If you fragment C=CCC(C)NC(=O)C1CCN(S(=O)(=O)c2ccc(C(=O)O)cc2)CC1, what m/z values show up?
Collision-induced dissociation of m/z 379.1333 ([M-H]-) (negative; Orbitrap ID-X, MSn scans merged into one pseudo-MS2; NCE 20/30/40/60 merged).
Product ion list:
strong (>30%): 335.1432 156.0125 141.0015 92.0506 78.9734 63.9624
medium (5-30%): 379.1330 224.0749 93.0346 79.9812 61.9706
weak (<5%): 77.9656 65.0396
